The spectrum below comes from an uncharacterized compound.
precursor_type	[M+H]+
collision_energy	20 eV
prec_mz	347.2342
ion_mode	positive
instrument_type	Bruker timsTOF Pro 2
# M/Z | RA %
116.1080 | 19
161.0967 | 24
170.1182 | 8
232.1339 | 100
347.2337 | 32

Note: [M+H]+ assumed; M = 347.2342 - 1.0073 = 346.2269 Da.
Exam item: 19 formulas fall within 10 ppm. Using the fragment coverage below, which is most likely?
C13H30N8OS +1.7 ppm, 66%
C20H30N2O3 +3.7 ppm, 88%
C10H28F2N8O3 +4.9 ppm, 66%
C15H31ClN6O +6.2 ppm, 66%
C13H27FN8O2 +8.2 ppm, 72%
Fragments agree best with C20H30N2O3, which has 7 rings plus double bonds and a +3.7 ppm error.
Assign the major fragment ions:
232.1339 C14H18NO2+, loss of C6H13NO
170.1182 C9H16NO2+, loss of C11H15NO
161.0967 C11H13O+, loss of C9H18N2O2
116.1080 C6H14NO+, loss of C14H17NO2
Proposed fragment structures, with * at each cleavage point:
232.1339 *C(=O)CCNC(=O)c1ccc(C(C)(C)C)cc1
170.1182 *CCC(=O)N1CC(C)OC(C)C1
161.0967 *C(=O)c1ccc(C(C)(C)C)cc1
116.1080 *N1CC(C)OC(C)C1
So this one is 4-tert-butyl-N-[3-(2,6-dimethylmorpholin-4-yl)-3-oxopropyl]benzamide, C20H30N2O3, with SMILES CC1CN(C(=O)CCNC(=O)c2ccc(C(C)(C)C)cc2)CC(C)O1.
